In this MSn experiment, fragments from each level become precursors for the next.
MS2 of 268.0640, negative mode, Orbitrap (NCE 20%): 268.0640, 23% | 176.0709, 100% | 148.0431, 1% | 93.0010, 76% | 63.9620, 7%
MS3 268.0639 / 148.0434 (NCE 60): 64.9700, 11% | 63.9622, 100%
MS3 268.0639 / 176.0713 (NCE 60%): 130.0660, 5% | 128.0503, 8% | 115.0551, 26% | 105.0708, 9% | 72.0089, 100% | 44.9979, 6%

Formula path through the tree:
C12H14NO4S-, minus C7H4O2 gives C5H10NO2S-
C12H14NO4S-, minus C2H4O2S gives C10H10NO2-
{"adduct": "[M-H]-", "formula": "C12H15NO4S", "smiles": "CCS(=O)(=O)N1Cc2ccccc2CC1C(=O)O", "name": "2-(ethanesulfonyl)-1,2,3,4-tetrahydroisoquinoline-3-carboxylic acid"}
